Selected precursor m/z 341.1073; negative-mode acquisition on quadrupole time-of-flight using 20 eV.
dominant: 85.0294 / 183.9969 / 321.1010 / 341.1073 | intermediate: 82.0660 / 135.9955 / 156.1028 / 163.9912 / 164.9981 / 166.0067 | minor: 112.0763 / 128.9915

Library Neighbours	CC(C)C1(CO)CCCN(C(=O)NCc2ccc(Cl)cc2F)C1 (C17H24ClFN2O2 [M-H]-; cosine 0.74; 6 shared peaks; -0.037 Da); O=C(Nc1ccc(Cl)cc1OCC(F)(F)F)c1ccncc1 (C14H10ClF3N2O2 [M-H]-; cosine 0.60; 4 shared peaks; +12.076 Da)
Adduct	[M-H]-
Formula	C16H20ClFN2O3
Fragments	321.1010 C16H18ClN2O3-; 183.9969 C8H4ClFNO-; 163.9912 C8H3ClNO-; 156.1028 C8H14NO2-; 85.0294 C4H5O2-
Groups	urea, benzene ring, morpholine, aryl fluoride, aryl chloride
Smiles	CC1CN(C(=O)NCc2ccc(Cl)cc2F)CC2(CCOC2)O1
Name	N-[(4-chloro-2-fluorophenyl)methyl]-7-methyl-2,6-dioxa-9-azaspiro[4.5]decane-9-carboxamide
